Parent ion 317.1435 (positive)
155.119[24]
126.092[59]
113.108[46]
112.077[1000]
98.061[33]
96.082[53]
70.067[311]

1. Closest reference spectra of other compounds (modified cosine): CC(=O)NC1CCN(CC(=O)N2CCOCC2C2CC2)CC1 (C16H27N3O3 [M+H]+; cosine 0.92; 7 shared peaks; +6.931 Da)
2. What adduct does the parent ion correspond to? [M+H]+
3. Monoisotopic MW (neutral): 316.1358
4. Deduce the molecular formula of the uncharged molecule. C16H20N4OS
5. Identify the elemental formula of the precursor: C16H21N4OS+
6. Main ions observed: 126.092 C7H12NO+, 113.108 C6H13N2+, 112.077 C6H10NO+, 96.082 C6H10N+, 70.067 C4H8N+
7. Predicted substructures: amide; tertiary amine; benzene ring; piperidine
8. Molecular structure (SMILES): CC(=O)NC1CCN(Cc2nnc(-c3ccccc3)s2)CC1
9. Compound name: N-{1-[(5-phenyl-1,3,4-thiadiazol-2-yl)methyl]piperidin-4-yl}acetamide
10. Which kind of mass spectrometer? Bruker timsTOF Pro 2
11. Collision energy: 60 eV
12. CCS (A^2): 178.7
